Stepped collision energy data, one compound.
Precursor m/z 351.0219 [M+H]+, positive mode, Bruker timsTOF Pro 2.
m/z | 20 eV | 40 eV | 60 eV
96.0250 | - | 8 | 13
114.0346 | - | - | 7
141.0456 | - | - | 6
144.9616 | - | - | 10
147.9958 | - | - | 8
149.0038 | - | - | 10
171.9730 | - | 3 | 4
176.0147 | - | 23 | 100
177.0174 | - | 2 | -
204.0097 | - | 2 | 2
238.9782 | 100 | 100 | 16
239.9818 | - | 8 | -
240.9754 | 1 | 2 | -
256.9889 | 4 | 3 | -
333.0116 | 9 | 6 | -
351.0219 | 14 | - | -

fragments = 238.9782 C10H5Cl2N2O+, 96.0250 C5H3FN+
formula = C15H9Cl2FN4O
name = 1-(2,4-dichlorophenyl)-N-(6-fluoropyridin-2-yl)-1H-pyrazole-3-carboxamide
smiles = O=C(Nc1cccc(F)n1)c1ccn(-c2ccc(Cl)cc2Cl)n1
